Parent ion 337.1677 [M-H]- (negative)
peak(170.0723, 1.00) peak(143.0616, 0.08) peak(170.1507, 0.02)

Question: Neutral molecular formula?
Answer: C19H22N4O2
Question: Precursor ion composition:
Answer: C19H21N4O2-
Question: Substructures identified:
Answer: urea; benzene ring; pyrimidine
Question: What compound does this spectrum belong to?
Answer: 3-(2-cyclopropyloxan-4-yl)-1-(2-phenylpyrimidin-5-yl)urea
Question: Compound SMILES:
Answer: O=C(Nc1cnc(-c2ccccc2)nc1)NC1CCOC(C2CC2)C1
Question: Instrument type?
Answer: Bruker timsTOF Pro 2
Question: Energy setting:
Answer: 40 eV
Question: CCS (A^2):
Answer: 194.5
